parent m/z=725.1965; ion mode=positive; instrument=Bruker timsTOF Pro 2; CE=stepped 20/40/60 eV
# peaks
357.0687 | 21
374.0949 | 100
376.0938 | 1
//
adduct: [2M+Na]+
formula: C19H17N3O2S
